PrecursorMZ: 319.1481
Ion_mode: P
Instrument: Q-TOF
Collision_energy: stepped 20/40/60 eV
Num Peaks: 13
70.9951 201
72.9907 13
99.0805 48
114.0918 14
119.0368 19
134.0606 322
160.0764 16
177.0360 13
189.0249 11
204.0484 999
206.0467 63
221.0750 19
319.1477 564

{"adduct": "[M+H]+", "neutral_mass": "318.1402", "formula": "C17H22N2O2S", "groups": "methoxy; secondary amine; benzene ring; thiazole", "smiles": "COc1cccc(-c2nc(CNC(C)C3CCCO3)cs2)c1"}
